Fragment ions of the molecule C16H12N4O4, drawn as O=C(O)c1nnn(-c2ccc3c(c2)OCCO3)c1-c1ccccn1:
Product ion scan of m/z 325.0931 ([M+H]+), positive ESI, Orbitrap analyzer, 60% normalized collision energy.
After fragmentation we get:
strong, 30-100%: 107.0127 [C6H3O2+] 142.0651 169.0760 197.0709 | medium, 5-30%: 65.0385 [C5H5+] 79.0177 [C5H3O+] 92.0494 98.0362 104.0493 110.0600 119.0602 147.0664 [C7H7N4+] 150.0548 163.0502 168.0681 170.0600 181.0761 225.0768 [C12H9N4O+] 239.0815 281.1034 [C15H13N4O2+]
